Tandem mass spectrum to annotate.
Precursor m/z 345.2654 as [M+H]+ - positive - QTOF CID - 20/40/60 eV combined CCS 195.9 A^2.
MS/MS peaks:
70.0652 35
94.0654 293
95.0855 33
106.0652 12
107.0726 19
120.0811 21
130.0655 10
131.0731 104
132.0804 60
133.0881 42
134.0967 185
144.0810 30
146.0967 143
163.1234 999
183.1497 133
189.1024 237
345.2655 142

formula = C20H32N4O
groups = tertiary amine; urea; pyridine; pyrrolidine
smiles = Cc1cccc(C2CCCN2C(=O)NC2CCC(CN(C)C)CC2)n1
name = N-{4-[(dimethylamino)methyl]cyclohexyl}-2-(6-methylpyridin-2-yl)pyrrolidine-1-carboxamide
